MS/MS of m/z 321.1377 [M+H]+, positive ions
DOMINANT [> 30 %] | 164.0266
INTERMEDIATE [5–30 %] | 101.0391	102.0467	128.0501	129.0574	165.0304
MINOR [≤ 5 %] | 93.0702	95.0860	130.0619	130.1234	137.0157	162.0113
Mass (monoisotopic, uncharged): 320.1292. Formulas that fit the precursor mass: C9H19F3N4O5 (-1.0 ppm), C13H14F2N8 (-1.6 ppm), C17H21ClN2O2 (+4.0 ppm), C11H16N10S (+7.5 ppm), C7H16F4N8O2 (-8.8 ppm); 47 CHNOPSFCl formulas within 10 ppm. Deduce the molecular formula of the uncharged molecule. C17H21ClN2O2. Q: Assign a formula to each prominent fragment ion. 164.0266 C9H7ClN+; 129.0574 C9H7N+; 128.0501 C9H6N+; 101.0391 C8H5+; 95.0860 C7H11+. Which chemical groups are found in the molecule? amide; alcohol; benzene ring; indole; piperidine; aryl chloride. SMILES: CC1CC(CO)CCN1C(=O)Cc1c[nH]c2ccc(Cl)cc12. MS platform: Bruker timsTOF Pro 2. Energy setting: 60 eV. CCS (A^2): 178.0.
